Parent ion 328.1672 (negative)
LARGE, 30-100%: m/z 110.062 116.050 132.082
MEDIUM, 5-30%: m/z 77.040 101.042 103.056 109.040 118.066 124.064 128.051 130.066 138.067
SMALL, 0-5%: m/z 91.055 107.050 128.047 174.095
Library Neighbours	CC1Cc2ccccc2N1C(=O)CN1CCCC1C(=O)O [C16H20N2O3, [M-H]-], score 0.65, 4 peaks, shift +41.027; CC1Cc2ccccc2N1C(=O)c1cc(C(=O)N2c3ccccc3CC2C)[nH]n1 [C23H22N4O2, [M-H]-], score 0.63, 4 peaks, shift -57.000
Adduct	[M-H]-
Formula	C18H23N3O3
Name	2-methyl-6-phenyl-N-[5-(propan-2-yl)-1,2-oxazol-3-yl]morpholine-4-carboxamide
Smiles	CC1CN(C(=O)Nc2cc(C(C)C)on2)CC(c2ccccc2)O1
Instrument	Bruker timsTOF Pro 2
Collision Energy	60 eV
Ccs	192.1
